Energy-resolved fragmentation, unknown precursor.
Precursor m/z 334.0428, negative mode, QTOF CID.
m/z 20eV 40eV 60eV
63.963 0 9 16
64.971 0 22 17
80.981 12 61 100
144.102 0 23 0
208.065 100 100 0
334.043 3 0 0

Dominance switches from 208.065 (C7H14NO4S-) to 80.981 (C4HS-) across the collision energy range.
1. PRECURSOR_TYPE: [M-H]-
2. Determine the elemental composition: C12H17NO6S2
3. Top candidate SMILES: COCCC1COCCN1S(=O)(=O)c1cc(C(=O)O)cs1
